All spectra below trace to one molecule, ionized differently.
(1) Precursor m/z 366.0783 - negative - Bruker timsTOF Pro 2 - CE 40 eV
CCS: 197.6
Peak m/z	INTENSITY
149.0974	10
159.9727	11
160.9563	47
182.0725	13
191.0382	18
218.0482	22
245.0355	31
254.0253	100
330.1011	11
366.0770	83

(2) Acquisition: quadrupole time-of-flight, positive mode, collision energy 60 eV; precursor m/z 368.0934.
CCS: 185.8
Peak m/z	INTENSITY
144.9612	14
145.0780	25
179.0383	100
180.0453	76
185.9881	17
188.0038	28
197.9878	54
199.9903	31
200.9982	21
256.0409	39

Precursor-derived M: 367.0856 from 366.0783 as [M-H]-; 367.0861 from 368.0934 as [M+H]+.
Which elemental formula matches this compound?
C17H19Cl2N3O2
Major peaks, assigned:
from the [M+H]+ precursor, 256.0409 C11H12Cl2N3+, 144.9612 C6H3Cl2+
Predicted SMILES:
Clc1ccc(-n2nc(C)c(C)c2NC(=O)C2CCOCC2)cc1Cl
